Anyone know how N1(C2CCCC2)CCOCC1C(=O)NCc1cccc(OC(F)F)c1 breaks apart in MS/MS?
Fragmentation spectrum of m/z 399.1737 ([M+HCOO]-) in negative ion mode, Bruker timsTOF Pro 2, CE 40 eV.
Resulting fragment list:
strong (>30%): 353.170 [C18H23F2N2O3-]
medium (5-30%): 323.162 303.169 255.097 [C12H13F2N2O2-] 255.092 213.082 198.036 148.039 [C8H6NO2-] 120.046 114.014
weak (<5%): 254.085 120.043
CCS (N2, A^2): 187.6
